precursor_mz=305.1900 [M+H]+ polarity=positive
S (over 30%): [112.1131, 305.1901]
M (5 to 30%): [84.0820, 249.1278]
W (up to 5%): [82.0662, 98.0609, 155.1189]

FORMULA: C14H28N2O3S
GROUPS: amide, sulfone, tertiary amine, piperidine
NAME: 1-ethyl-N-[2-(2-methylpropane-2-sulfonyl)ethyl]piperidine-2-carboxamide
SMILES: O=S(=O)(CCNC(=O)C1CCCCN1CC)C(C)(C)C
INSTRUMENT: Bruker timsTOF Pro 2
COLLISION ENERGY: stepped 20/40/60 eV
CCS: 171.0
